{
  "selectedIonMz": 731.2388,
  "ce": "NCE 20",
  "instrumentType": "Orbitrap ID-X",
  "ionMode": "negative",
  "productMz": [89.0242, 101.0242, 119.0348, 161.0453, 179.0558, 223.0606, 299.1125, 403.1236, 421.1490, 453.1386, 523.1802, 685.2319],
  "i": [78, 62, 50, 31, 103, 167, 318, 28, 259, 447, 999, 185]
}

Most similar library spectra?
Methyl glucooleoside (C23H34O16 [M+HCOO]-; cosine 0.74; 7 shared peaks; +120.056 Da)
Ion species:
[M+HCOO]-
Best-fit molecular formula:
C31H42O17
Peak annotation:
685.2319 C31H41O17-; 523.1802 C25H31O12-; 453.1386 C21H25O11-; 421.1490 C21H25O9-; 299.1125 C14H19O7-
Compound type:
Lipids and lipid-like molecules / Saccharolipids
Structure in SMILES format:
CC=C1C(OC2OC(CO)C(O)C(O)C2O)OC=C(C(=O)OC)C1CC(=O)OCC1OC(OCCc2ccc(O)cc2)C(O)C(O)C1O
Can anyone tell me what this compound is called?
Nuezhenide
Most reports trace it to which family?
Oleaceae
